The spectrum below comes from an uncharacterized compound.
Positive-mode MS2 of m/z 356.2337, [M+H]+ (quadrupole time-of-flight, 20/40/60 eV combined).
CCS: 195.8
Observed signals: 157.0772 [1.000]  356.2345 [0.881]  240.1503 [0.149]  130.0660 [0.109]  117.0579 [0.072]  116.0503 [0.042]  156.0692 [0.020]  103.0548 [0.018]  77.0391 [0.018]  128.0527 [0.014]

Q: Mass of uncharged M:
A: 355.2260
Q: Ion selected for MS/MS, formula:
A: C21H30N3O2+
Q: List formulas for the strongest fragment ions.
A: 240.1503 C15H18N3+; 157.0772 C10H9N2+; 117.0579 C8H7N+
Q: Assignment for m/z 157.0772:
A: C10H9N2+
Q: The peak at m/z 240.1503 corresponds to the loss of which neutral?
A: C6H12O2
Q: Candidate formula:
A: C21H29N3O2
Q: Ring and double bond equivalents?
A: 9
Q: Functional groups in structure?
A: tertiary amine, benzene ring, piperidine, pyrazole
Q: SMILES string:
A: c1ccc(-n2ccc(CN3CCC(OCC4CCCCO4)CC3)n2)cc1
